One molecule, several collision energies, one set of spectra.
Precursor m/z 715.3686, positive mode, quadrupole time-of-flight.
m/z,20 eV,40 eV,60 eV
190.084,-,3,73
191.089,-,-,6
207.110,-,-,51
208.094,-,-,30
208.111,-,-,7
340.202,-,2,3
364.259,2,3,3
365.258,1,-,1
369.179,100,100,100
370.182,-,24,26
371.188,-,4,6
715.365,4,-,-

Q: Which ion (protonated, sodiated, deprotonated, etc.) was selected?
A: [2M+Na]+
Q: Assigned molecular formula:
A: C19H26N2O4
Q: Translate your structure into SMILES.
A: c1(C)ccc(C(NC(=O)CN2CCCCCCC2=O)C(=O)O)cc1C
